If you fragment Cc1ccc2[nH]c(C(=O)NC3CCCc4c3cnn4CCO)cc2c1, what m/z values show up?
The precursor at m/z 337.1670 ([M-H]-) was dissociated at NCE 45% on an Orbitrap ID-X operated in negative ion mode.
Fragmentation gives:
(41.998 45) CNO- | (114.055 4) | (130.066 100) C9H8N- | (155.061 5) C10H7N2- | (173.071 77) C10H9N2O-
